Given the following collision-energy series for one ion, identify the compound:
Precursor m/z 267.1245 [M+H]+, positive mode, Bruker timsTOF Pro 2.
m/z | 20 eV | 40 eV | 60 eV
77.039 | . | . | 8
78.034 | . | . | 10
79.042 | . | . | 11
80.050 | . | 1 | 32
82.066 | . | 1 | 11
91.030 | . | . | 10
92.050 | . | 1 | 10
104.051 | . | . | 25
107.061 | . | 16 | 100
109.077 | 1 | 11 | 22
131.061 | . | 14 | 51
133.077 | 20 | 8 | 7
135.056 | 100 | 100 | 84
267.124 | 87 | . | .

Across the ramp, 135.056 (C7H7N2O+) is the base peak at the low end and 107.061 (C6H7N2+) at the high end.
Q: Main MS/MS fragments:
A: 135.056 C7H7N2O+; 133.077 C8H9N2+; 131.061 C8H7N2+; 109.077 C6H9N2+; 107.061 C6H7N2+; 92.050 C6H6N+; 80.050 C5H6N+; 79.042 C5H5N+
Q: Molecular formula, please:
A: C15H14N4O
Q: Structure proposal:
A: Cc1ncccc1NC(=O)Cc1c[nH]c2ncccc12
